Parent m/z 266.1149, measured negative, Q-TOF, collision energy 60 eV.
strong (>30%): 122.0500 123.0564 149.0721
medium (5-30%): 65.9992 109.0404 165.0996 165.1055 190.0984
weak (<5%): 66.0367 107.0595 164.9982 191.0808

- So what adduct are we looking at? [M-H]-
- Based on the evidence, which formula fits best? C12H17N3O4
- Elucidated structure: Cc1nc(C(C)(C)C)[nH]c(=O)c1C(=O)NCC(=O)O
- Annotated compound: 2-[(2-tert-butyl-4-methyl-6-oxo-1,6-dihydropyrimidin-5-yl)formamido]acetic acid
